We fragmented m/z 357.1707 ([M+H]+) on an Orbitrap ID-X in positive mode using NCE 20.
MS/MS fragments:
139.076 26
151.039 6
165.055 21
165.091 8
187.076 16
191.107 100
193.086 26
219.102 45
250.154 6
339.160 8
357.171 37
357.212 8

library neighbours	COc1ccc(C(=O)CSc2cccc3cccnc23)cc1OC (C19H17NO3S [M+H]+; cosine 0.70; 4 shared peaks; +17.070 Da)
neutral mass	356.1624
formula	C21H24O5
fragments	219.102 C13H15O3+; 191.107 C12H15O2+; 139.076 C8H11O2+
class	Stilbenes
np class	Shikimates and Phenylpropanoids / Lignans / Neolignans
groups	ketone; phenol; methoxy; benzene ring
smiles	C=CCc1cc(OC)c(O)c(C(C)C(=O)c2ccc(OC)c(OC)c2)c1
name	Carinatone
